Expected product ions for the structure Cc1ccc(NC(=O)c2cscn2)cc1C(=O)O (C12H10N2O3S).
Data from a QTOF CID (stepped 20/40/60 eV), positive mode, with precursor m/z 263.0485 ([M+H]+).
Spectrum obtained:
strong (>30%): 111.9854 134.0604
medium (5-30%): 77.0388 83.9904 106.0654 245.0382
weak (<5%): 79.0544 217.0432 263.0488
